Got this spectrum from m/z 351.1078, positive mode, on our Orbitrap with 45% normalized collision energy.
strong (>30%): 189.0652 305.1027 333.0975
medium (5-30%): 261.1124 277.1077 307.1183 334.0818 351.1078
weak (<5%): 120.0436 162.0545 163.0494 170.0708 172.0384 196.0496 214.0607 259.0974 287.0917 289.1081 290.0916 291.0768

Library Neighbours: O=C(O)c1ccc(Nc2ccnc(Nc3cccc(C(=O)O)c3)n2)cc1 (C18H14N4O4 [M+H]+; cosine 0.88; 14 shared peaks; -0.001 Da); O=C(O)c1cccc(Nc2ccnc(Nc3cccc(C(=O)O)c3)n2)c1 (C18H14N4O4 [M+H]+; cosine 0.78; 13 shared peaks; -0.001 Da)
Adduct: [M+H]+
Candidate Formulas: C18H14N4O4 (-2.8 ppm), C11H19FN6O2S2 (+2.9 ppm), C8H15ClF4N8O (+3.4 ppm), C11H19N4O7P (+4.0 ppm), C16H13F3N4O2 (+4.2 ppm); 52 CHNOPSFCl formulas within 5 ppm
Formula: C18H14N4O4
Smiles: O=C(O)c1ccc(Nc2nccc(Nc3cccc(C(=O)O)c3)n2)cc1
